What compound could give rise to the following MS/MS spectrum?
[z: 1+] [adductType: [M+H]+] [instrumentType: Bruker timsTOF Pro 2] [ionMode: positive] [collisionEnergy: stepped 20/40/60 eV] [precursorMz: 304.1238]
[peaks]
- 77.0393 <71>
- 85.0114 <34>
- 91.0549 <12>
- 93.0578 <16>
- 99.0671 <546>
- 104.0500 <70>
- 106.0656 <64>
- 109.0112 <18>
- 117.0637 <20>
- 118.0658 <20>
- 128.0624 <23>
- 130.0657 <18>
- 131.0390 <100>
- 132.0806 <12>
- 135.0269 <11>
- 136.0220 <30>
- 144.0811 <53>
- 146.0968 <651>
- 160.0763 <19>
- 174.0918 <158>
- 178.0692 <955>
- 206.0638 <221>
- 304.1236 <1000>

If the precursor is [M+H]+, then M = 304.1238 - 1.0073 = 303.1165 Da.
At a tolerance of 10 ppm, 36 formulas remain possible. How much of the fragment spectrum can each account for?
C11H18FN5O2S 0.0 ppm, 100%
C12H22N3O2PS -1.7 ppm, 99%
C8H16F3N5O4 +3.6 ppm, 92%
C14H17N5OS +3.8 ppm, 100%
C11H15F2N5O3 +7.3 ppm, 100%
C14H17N5OS and C11H15F2N5O3 tie on the fragments. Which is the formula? C14H17N5OS (+3.8 ppm, RDBE 9).
Peak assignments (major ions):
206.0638 C11H12NOS+, loss of C3H6N4
178.0692 C10H12NS+, loss of C4H6N4O
174.0918 C11H12NO+, loss of C3H6N4S
146.0968 C10H12N+, loss of C4H6N4OS
99.0671 C3H7N4+, loss of C11H11NOS
The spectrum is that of 3-[(5-amino-4-methyl-4H-1,2,4-triazol-3-yl)sulfanyl]-1-phenylpiperidin-2-one, C14H17N5OS, SMILES Cn1c(N)nnc1SC1CCCN(c2ccccc2)C1=O.
